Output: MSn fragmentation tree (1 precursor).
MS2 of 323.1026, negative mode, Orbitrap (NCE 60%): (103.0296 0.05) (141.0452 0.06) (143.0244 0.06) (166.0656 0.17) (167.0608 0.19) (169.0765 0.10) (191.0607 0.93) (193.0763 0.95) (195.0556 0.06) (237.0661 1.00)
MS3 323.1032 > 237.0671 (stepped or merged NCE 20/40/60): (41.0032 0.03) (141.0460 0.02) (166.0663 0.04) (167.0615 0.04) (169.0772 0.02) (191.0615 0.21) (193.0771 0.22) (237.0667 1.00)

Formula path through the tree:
C18H15N2O4- -(C4H6O2)-> C14H9N2O2-
Question: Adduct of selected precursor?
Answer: [M-H]-
Question: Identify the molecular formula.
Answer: C18H16N2O4
Question: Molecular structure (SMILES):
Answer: c1(-c2cncc(C#N)c2)cc2c(cc1OC(C)(C)C(=O)O)OCC2
